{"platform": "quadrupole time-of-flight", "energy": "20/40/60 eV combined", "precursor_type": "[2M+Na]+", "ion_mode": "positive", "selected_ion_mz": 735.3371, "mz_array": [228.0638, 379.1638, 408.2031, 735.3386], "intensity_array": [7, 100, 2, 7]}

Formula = C20H24N2O4
Groups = carboxylic acid, amide, lactam, benzene ring, pyrrolidine
Smiles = c1cccc2c1N(C)C(=O)CC2C(=O)N1C(C(=O)O)CC2CCCCC21
